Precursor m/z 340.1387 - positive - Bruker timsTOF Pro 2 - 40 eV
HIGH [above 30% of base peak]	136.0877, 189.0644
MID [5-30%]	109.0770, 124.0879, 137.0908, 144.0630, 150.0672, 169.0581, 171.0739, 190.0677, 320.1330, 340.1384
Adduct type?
[M+H]+
What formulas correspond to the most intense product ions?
320.1330 C15H16F2N5O+, 189.0644 C8H8F3N2+, 150.0672 C7H8N3O+
Formula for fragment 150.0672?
C7H8N3O+
Predicted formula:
C15H16F3N5O
DBE:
9
Output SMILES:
CCc1ncc(NC(=O)Cn2nc(C(F)(F)F)c3c2CCC3)cn1
State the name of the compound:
N-(2-ethylpyrimidin-5-yl)-2-[3-(trifluoromethyl)-1H,4H,5H,6H-cyclopenta[c]pyrazol-1-yl]acetamide
